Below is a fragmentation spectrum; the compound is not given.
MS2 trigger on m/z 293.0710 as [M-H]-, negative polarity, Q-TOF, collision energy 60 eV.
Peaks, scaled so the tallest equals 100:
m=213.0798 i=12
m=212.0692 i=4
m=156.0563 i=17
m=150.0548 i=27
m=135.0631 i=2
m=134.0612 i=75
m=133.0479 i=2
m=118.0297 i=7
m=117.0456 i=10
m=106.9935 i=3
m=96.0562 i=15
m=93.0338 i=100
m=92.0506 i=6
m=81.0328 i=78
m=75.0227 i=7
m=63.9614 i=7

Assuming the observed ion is [M-H]-, M is 293.0710 + 1.0073 = 294.0783 Da.
Accurate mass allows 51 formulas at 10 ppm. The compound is C12H14N4O3S (-1.3 ppm, 8 rings plus double bonds).
So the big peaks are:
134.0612 C8H8NO-, loss of C4H5N3O2S
118.0297 C7H4NO-, loss of C5H9N3O2S
96.0562 C4H6N3-, loss of C8H7NO3S
92.0506 C6H6N-, loss of C6H7N3O3S
75.0227 C6H3-, loss of C6H10N4O3S
63.9614 O2S-, loss of C12H13N4O
Annotated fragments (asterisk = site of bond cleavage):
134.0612 *c1ccc(C(=O)NC)cc1
118.0297 *NC(=O)c1ccc(*)cc1
96.0562 *Nc1ccn(C)n1
75.0227 *c1ccc(*)cc1
Confirmed: N(c1ccn(C)n1)S(=O)(=O)c1ccc(C(=O)NC)cc1 (C12H14N4O3S).
